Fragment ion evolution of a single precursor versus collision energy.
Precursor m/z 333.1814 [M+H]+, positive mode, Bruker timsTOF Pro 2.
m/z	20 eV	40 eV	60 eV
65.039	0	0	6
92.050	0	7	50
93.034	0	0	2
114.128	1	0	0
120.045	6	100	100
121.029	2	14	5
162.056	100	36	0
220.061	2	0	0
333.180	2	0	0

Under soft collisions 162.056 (C9H8NO2+) leads; under hard collisions 120.045 (C7H6NO+) leads.
Major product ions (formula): 162.056 C9H8NO2+, 121.029 C7H5O2+, 120.045 C7H6NO+, 92.050 C6H6N+
Write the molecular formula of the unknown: C18H24N2O4
Output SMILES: CCC1CCCCN1C(=O)COC(=O)c1ccc(NC(C)=O)cc1
Name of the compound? 2-(2-ethylpiperidin-1-yl)-2-oxoethyl 4-acetamidobenzoate
